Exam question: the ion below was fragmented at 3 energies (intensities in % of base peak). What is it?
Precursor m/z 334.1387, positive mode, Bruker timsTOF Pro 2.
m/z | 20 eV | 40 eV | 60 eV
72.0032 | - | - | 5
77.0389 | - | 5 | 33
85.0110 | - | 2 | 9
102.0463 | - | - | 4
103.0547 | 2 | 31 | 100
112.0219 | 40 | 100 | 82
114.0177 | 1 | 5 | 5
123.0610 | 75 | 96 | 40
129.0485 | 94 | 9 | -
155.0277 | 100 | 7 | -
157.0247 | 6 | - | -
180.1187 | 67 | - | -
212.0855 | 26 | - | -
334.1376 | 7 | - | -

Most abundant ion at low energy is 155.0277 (C6H7N2OS+); at high energy it is 103.0547 (C8H7+).
What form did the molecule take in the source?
[M+H]+
Formula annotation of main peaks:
212.0855 C9H14N3OS+, 180.1187 C11H15FN+, 155.0277 C6H7N2OS+, 129.0485 C5H9N2S+, 123.0610 C8H8F+, 112.0219 C5H6NS+, 103.0547 C8H7+, 77.0389 C6H5+
Which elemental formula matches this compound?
C17H20FN3OS
SMILES:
Cc1cnc(CNC(=O)N(C2CC2)C(C)c2ccccc2F)s1
